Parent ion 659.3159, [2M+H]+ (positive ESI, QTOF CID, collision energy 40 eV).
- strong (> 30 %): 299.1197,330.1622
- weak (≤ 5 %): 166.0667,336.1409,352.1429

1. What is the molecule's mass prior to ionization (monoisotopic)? 329.1540
2. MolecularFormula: C18H20FN3O2
3. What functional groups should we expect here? amide; aniline nitrogen; benzene ring; aryl fluoride
4. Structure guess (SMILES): CNC(=O)c1ccc(C)c(NC(=O)c2ccc(N(C)C)c(F)c2)c1
